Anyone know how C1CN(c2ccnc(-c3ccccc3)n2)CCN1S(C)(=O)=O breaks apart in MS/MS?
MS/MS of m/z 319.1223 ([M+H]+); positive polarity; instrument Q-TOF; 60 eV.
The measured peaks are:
```text
• picco 81.0459 int. 5 [C4H5N2+]
• picco 82.0536 int. 5 [C4H6N2+]
• picco 103.0423 int. 3
• picco 104.0505 int. 13
• picco 129.0581 int. 30
• picco 155.0612 int. 33 [C10H7N2+]
• picco 156.0691 int. 100 [C10H8N2+]
• picco 170.0846 int. 3
• picco 171.0924 int. 6
• picco 184.0876 int. 31 [C11H10N3+]
• picco 185.0947 int. 18
• picco 186.1022 int. 7 [C11H12N3+]
• picco 196.0876 int. 4 [C12H10N3+]
• picco 198.1034 int. 31 [C12H12N3+]
• picco 212.1196 int. 20 [C13H14N3+]
• picco 239.1301 int. 7 [C14H15N4+]
```
CCS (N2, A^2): 171.5
